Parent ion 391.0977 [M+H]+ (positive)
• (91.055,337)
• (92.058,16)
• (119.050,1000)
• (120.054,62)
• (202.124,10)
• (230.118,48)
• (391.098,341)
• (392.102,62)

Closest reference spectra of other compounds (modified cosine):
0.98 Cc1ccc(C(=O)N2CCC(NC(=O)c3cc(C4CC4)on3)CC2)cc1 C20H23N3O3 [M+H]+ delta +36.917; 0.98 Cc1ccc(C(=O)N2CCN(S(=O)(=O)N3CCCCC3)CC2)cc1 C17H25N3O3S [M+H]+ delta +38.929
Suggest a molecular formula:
C20H20Cl2N2O2
SMILES:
c1cc(C)ccc1C(=O)N1CCC(C(=O)Nc2ccc(Cl)c(Cl)c2)CC1
Instrument:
Bruker timsTOF Pro 2
Energy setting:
stepped 20/40/60 eV
Collision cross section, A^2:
198.2
